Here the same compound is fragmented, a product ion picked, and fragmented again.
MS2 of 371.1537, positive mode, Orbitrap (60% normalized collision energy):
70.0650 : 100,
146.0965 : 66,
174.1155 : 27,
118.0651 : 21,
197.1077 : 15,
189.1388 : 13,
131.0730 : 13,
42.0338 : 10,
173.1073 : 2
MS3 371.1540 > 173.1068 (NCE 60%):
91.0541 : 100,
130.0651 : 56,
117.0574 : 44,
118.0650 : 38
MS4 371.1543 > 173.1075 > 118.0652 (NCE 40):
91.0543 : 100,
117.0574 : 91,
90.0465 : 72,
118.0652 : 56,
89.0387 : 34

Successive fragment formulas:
C19H23N4O2S+ -(C8H10N2O2S)-> C11H13N2+ -(C3H5N)-> C8H8N+
adduct: [M+H]+
formula: C19H22N4O2S
smiles: Cc1ccccc1N1CCN(CC2=NS(=O)(=O)c3ccccc3N2)CC1
name: 3-{[4-(2-methylphenyl)piperazin-1-yl]methyl}-2H-1lambda6,2,4-benzothiadiazine-1,1-dione
